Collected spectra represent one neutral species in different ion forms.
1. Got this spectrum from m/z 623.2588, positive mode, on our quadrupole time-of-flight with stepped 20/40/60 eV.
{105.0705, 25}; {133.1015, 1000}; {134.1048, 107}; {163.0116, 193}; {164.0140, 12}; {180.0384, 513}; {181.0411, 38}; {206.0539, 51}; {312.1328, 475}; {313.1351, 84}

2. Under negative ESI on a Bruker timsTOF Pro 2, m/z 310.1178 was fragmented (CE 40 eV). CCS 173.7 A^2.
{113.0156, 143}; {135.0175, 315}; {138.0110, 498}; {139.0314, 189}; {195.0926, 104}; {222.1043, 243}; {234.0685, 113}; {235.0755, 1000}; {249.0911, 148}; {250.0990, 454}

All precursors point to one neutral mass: 311.1258 from 623.2588 as [2M+H]+, 311.1251 from 310.1178 as [M-H]-.
- Write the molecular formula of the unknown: C15H16F3N3O
- Annotate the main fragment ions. from the [2M+H]+ precursor, 206.0539 C7H7F3N3O+; 180.0384 C5H5F3N3O+; 163.0116 C5H2F3N2O+; 133.1015 C10H13+
- What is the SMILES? Cc1cccc(C(C)NC(=O)c2nc[nH]c2C(F)(F)F)c1C
